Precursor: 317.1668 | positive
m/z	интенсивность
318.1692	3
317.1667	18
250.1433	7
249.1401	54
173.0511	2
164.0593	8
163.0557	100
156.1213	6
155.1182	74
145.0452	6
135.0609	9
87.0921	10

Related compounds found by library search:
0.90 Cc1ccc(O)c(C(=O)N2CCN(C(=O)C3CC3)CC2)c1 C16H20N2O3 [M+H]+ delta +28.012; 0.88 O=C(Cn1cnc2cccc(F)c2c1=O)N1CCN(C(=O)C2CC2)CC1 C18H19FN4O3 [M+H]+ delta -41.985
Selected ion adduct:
[M+H]+
Anyone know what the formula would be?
C18H21FN2O2
What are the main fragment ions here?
249.1401 C14H18FN2O+, 163.0557 C10H8FO+, 155.1182 C8H15N2O+
SMILES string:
C1C(C(=O)N2CCN(C(=O)C3CC3)CC2)C1c1ccc(F)cc1
Instrument:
Bruker timsTOF Pro 2
Collision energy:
20 eV
Collision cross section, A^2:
181.5
